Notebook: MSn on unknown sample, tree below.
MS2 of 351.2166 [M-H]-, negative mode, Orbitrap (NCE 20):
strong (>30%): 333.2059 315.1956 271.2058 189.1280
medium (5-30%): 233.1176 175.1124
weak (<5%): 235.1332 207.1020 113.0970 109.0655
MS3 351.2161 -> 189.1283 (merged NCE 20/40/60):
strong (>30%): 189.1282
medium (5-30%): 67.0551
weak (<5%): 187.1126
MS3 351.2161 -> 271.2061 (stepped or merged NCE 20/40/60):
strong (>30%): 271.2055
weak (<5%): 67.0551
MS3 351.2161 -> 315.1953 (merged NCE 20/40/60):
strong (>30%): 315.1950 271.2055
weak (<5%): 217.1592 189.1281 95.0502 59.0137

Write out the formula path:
C20H31O5- -(C7H14O4)-> C13H17O-
C20H31O5- -(CH4O4)-> C19H27O-
C20H31O5- -(H4O2)-> C20H27O3-
{"formula": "C20H32O5", "class": "Lipids and lipid-like molecules > Fatty Acyls > Eicosanoids", "smiles": "CCCCCC(O)C=CC1C(O)CC(=O)C1CC=CCCCC(=O)O", "name": "Prostaglandin E2"}
